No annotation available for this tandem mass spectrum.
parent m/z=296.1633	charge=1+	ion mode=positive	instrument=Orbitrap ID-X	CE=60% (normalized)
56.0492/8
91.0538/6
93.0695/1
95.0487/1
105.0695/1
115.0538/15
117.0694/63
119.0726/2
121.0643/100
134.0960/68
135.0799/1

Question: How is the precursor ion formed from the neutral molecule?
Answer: [M+H-H2O]+
Question: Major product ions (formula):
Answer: 134.0960 C9H12N+; 121.0643 C8H9O+; 117.0694 C9H9+
Question: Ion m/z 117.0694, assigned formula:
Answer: C9H9+
Question: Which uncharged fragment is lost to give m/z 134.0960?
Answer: C10H10O2
Question: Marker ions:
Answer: 121.0643 = methoxybenzyl; 91.0538 = benzyl/tropylium
Question: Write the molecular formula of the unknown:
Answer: C19H23NO3
Question: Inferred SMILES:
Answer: COc1ccc(CCC(=O)NCC(C)(O)c2ccccc2)cc1
